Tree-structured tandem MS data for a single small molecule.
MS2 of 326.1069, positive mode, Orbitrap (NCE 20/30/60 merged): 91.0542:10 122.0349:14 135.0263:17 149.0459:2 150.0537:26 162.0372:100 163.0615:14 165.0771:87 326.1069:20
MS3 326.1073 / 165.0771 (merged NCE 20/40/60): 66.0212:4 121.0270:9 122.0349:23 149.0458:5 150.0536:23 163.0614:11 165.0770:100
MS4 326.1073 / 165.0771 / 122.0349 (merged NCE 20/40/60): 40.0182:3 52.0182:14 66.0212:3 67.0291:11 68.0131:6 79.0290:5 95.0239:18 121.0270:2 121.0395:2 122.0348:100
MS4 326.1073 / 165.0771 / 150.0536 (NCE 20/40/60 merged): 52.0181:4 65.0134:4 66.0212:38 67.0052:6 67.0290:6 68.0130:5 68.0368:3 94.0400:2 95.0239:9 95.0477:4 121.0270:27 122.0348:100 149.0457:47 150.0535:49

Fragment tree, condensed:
C16H16N5OS+, minus C9H7NS gives C7H9N4O+, minus C2H5N gives C5H4N3O+
C16H16N5OS+, minus C9H7NS gives C7H9N4O+, minus CH3 gives C6H6N4O+
adduct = [M+H]+
formula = C16H15N5OS
smiles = CN(C)c1ncc(NC(=O)c2nc(-c3ccccc3)cs2)cn1
